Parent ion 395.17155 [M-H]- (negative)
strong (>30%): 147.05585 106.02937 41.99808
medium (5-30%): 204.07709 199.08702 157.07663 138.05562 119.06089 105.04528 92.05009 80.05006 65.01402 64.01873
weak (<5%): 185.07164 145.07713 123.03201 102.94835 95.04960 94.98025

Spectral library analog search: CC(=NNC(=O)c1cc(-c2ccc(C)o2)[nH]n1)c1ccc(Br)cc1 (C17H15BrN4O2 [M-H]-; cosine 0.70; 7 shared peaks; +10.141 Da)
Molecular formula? C21H24N4O4
Can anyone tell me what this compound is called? N-[1-(2,5-dimethylfuran-3-carbonyl)pyrrolidin-3-yl]-N-methyl-3-(5-methylfuran-2-yl)-1H-pyrazole-5-carboxamide
What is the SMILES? Cc1ccc(-c2cc(C(=O)N(C)C3CCN(C(=O)c4cc(C)oc4C)C3)[nH]n2)o1
Which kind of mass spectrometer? Orbitrap ID-X
Which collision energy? NCE 60
